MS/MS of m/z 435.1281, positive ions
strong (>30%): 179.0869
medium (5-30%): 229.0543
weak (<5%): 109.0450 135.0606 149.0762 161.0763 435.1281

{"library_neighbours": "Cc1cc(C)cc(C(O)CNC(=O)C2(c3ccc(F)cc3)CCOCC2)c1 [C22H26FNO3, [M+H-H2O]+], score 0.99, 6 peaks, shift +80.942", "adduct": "[M+H]+", "formula": "C22H21ClF2N2O3", "precursor_ion": "C22H22ClF2N2O3+", "fragments": "229.0543 C10H11ClFN2O+; 179.0869 C11H12FO+", "smiles": "O=C1C(NC(=O)C2(c3ccc(F)cc3)CCOCC2)CCN1c1ccc(Cl)c(F)c1", "instrument": "Orbitrap ID-X", "collision_energy": "20% (normalized)"}
